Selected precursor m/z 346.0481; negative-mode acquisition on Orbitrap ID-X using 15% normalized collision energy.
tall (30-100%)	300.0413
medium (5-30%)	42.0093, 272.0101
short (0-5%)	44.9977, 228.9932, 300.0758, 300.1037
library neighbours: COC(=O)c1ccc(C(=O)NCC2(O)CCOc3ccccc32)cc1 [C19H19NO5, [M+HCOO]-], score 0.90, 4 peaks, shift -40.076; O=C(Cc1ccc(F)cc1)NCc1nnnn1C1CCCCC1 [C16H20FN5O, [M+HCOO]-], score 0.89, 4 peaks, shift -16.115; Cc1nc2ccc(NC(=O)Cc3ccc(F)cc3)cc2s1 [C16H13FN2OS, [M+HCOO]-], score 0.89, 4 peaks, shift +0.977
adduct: [M+HCOO]-
neutral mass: 301.0497
formula: C11H13Cl2N5O
rdbe: 7
smiles: CCOc1c(Cl)cc(Cl)cc1CNc1nnnn1C
